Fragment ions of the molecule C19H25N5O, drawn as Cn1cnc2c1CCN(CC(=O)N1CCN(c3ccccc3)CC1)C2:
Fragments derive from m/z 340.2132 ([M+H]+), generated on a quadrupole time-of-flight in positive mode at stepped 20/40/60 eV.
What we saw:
104.0506 3 C7H6N+
106.0660 3 C7H8N+
109.0770 100 C6H9N2+
120.0818 2 C8H10N+
121.0771 15 C7H9N2+
132.0816 5 C9H10N+
133.0773 7 C8H9N2+
150.1035 20 C8H12N3+
159.0925 7 C10H11N2+
161.1080 33 C10H13N2+
163.1240 2 C10H15N2+
232.1451 26 C13H18N3O+
340.2135 72 C19H26N5O+
CCS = 190.3
